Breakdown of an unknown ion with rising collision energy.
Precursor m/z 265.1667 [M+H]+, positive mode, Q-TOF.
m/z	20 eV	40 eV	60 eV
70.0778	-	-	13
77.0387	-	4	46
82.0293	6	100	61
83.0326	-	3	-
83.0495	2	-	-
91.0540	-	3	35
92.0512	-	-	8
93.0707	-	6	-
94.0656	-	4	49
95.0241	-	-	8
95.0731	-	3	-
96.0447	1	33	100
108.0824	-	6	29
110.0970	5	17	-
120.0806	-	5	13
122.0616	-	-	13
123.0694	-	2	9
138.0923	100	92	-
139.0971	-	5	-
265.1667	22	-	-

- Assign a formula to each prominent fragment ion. 138.0923 C8H12NO+, 122.0616 C7H8NO+, 120.0806 C8H10N+, 110.0970 C7H12N+, 108.0824 C7H10N+, 94.0656 C6H8N+, 82.0293 C4H4NO+
- Which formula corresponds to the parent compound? C13H20N4O2
- Which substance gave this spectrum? 3-{1-[(2-tert-butyl-1,3-oxazol-4-yl)methyl]-1H-1,2,3-triazol-4-yl}propan-1-ol
- Identify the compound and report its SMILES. CC(C)(C)c1nc(Cn2cc(CCCO)nn2)co1
